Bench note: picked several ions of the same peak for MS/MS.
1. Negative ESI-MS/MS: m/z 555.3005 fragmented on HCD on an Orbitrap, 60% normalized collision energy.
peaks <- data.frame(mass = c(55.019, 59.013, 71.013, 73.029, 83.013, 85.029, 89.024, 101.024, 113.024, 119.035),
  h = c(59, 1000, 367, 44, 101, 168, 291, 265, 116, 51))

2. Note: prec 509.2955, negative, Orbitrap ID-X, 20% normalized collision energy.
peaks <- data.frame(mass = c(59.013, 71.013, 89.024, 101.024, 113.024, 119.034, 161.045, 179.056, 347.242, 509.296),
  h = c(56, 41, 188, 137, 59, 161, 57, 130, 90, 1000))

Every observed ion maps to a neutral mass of 510.3023 from 555.3005 as [M+HCOO]-; 510.3028 from 509.2955 as [M-H]-.
Predicted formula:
C24H46O11
List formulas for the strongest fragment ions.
from the [M-H]- precursor, 347.242 C18H35O6-; 179.056 C6H11O6-; 119.034 C4H7O4-; 101.024 C4H5O3-; 89.024 C3H5O3-
Classification:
Fatty Acyls / Fatty acyl glycosides
Propose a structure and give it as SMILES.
CCCCCCCCCCCCOC1OC(CO)C(OC2OC(CO)C(O)C(O)C2O)C(O)C1O
